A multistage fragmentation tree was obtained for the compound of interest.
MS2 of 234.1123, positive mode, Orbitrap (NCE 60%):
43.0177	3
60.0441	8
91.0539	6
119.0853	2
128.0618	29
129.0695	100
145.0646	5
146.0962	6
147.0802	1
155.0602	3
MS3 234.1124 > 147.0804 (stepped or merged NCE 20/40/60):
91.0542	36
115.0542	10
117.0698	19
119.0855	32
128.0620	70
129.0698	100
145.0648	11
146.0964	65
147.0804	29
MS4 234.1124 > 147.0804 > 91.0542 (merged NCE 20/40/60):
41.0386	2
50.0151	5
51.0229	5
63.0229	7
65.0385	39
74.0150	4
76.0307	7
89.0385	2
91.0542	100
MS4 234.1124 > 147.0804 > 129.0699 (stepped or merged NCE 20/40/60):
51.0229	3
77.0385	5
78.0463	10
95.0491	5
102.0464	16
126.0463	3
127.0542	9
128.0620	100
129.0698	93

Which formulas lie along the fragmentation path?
C13H16NO3+ -(C3H5NO2)-> C10H11O+ -(C3H4O)-> C7H7+
C13H16NO3+ -(C3H5NO2)-> C10H11O+ -(H2O)-> C10H9+
- Precursor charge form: [M+H]+
- Elemental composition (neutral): C13H15NO3
- Ontology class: Naphthalenes
- Structure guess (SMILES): CC(=O)NC1(C(=O)O)CCCc2ccccc21
